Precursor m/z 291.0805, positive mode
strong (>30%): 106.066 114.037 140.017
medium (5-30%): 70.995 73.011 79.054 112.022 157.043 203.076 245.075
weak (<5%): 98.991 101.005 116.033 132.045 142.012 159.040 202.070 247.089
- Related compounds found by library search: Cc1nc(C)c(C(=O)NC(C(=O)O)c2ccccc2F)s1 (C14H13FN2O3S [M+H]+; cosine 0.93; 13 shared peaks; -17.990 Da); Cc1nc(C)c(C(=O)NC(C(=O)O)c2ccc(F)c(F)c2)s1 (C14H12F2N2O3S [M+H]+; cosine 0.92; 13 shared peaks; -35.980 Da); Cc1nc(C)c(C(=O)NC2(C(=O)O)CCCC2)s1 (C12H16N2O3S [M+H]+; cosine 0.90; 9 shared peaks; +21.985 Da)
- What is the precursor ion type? [M+H]+
- Possible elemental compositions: C14H12ClFN4 (-0.8 ppm), C8H20Cl2N4OS (-0.9 ppm), C14H14N2O3S (+2.4 ppm), C12H19O4PS (-3.3 ppm), C11H13ClF2N4O (-4.7 ppm); 52 CHNOPSFCl formulas within 10 ppm
- What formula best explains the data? C14H14N2O3S
- Ion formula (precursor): C14H15N2O3S+
- Main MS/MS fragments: 157.043 C6H9N2OS+, 140.017 C6H6NOS+, 114.037 C5H8NS+, 112.022 C5H6NS+, 106.066 C7H8N+
- Structure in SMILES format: Cc1nc(C)c(C(=O)NC(C(=O)O)c2ccccc2)s1
- Instrument: Bruker timsTOF Pro 2
- Collision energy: 40 eV
- Collision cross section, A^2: 170.4
